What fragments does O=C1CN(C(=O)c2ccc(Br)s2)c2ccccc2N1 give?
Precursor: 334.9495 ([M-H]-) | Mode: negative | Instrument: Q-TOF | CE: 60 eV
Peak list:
high: 78.9193 [Br-]
mid: 145.0394 [C8H5N2O-]
low: 160.9051 [C4H2BrS-]
Collision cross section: 165.7
